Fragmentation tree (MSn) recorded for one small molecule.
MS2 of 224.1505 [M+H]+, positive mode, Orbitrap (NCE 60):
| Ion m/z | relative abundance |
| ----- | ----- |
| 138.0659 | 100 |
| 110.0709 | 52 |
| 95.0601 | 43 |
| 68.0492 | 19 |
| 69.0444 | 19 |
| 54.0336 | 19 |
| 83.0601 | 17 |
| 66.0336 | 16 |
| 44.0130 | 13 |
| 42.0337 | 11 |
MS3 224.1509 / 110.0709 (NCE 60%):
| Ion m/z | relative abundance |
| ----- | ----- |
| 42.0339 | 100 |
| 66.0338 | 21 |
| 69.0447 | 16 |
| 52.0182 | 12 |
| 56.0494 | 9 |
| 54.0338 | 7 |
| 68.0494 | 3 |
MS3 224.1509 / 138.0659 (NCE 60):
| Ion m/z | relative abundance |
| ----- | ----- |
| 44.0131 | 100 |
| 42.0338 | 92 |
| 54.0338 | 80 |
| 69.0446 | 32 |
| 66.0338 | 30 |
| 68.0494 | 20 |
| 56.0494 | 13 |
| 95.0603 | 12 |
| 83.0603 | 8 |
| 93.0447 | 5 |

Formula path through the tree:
C10H18N5O+, minus C5H10N2O gives C5H8N3+
C10H18N5O+, minus C4H10N2 gives C6H8N3O+
{"formula": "C10H17N5O", "smiles": "Cn1cc(CN2CCC(N)C2)c(C(N)=O)n1"}
